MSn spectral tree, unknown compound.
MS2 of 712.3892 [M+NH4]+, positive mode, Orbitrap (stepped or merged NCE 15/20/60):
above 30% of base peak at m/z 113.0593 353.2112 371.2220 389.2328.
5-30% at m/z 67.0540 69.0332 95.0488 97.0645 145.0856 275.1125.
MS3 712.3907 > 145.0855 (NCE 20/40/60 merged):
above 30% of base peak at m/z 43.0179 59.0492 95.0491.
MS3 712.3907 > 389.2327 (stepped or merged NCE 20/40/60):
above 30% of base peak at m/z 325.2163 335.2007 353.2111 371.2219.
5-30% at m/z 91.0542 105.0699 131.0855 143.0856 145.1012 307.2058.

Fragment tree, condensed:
C36H58NO13+ -(C29H45NO10)-> C7H13O3+
C36H58NO13+ -(C13H25NO8)-> C23H33O5+
Question: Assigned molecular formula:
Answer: C36H54O13
Question: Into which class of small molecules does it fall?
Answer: Lipids and lipid-like molecules > Steroids and steroid derivatives > Steroid lactones
Question: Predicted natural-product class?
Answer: Terpenoids; Steroids
Question: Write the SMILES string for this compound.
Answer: C1OC(=O)C=C1C1CCC2(O)C3CCC4CC(OC5CC(OC)C(OC6OC(CO)C(O)C(O)C6O)C(C)O5)CCC4(C=O)C3CCC12C
Question: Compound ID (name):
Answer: Boivinide c
Question: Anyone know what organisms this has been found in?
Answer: Strophanthus boivinii
